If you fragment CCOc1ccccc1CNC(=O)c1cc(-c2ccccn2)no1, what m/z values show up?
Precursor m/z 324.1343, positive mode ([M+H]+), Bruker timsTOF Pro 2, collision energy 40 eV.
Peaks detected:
ion 78.0339: 77 / ion 79.0542: 67 / ion 91.0544: 999 / ion 92.0495: 45 / ion 105.0447: 105 / ion 105.0701: 60 / ion 107.0493: 231 / ion 107.0857: 233 / ion 115.0542: 72 / ion 117.0701: 100 / ion 135.0808: 431 / ion 147.0554: 76
